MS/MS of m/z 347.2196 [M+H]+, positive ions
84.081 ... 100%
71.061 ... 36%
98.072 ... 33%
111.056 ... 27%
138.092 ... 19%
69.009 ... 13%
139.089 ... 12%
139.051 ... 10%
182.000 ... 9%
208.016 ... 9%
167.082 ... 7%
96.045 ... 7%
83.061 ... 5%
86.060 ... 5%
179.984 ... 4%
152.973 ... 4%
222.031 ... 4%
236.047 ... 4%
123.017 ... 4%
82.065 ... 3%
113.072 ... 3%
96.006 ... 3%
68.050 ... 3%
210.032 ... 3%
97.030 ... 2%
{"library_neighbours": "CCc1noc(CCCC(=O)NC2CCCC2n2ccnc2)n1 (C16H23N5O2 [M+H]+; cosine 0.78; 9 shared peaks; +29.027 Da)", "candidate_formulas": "C19H29F3O2 (+1.0 ppm), C17H26N6O2 (+1.7 ppm), C18H35O2PS (+8.0 ppm), C12H24F2N10 (-8.7 ppm), C17H31FN2O2S (+9.5 ppm); 29 CHNOPSFCl formulas within 10 ppm", "formula": "C17H26N6O2", "fragments": "98.072 C4H8N3+, 84.081 C5H10N+, 71.061 C3H7N2+", "smiles": "CCc1noc(CCCC(=O)N2CCCC(n3nc(C)nc3C)C2)n1", "instrument": "Bruker timsTOF Pro 2", "collision_energy": "60 eV", "ccs": "173.2"}
